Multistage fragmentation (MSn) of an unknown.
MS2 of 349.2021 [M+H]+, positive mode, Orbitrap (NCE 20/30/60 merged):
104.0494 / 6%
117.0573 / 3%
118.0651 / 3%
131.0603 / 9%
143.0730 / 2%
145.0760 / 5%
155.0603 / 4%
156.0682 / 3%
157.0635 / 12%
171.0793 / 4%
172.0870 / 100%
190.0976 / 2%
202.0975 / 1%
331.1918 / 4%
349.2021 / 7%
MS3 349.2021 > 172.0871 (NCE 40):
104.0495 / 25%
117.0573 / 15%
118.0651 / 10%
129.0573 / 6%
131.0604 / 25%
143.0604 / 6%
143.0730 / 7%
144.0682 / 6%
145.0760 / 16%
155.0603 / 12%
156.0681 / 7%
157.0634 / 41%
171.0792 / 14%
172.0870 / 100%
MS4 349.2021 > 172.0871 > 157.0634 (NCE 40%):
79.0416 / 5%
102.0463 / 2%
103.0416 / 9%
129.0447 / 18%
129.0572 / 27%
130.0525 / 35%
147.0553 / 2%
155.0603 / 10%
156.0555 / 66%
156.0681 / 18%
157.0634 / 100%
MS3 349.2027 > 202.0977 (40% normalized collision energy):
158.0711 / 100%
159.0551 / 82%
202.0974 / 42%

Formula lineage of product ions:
C21H25N4O+ -(C11H15NO)-> C10H10N3+ -(CH3)-> C9H7N3+
1. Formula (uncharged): C21H24N4O
2. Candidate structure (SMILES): Cn1cc(CNCC2(O)CCCc3ccccc32)c(-c2ccncc2)n1
